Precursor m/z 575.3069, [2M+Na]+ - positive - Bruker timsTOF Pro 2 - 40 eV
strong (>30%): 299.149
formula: C14H20N4O2
fragments: 299.149 C14H20N4NaO2+
